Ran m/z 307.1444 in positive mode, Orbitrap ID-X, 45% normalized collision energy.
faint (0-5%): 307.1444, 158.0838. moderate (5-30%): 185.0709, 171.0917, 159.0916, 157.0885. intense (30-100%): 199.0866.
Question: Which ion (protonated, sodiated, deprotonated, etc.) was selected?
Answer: [M+H]+
Question: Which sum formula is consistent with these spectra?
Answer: C19H18N2O2
Question: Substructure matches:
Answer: amide, benzene ring, pyridine
Question: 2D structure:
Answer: Cc1cccc(OCC(=O)Nc2cccc3nc(C)ccc23)c1
